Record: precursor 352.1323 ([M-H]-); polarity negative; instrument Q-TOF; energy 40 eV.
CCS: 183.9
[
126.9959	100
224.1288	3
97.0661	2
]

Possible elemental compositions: C18H24ClNO4 (+0.5 ppm), C15H25ClFNO5 (-2.7 ppm), C18H25Cl2N3 (-8.4 ppm); 66 CHNOPSFCl formulas within 10 ppm
Formula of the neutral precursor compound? C18H24ClNO4
Major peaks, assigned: 126.9959 C6H4ClO-
Canonical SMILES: CC(C)(CC(=O)O)CC(=O)N1CCC(Oc2ccccc2Cl)CC1
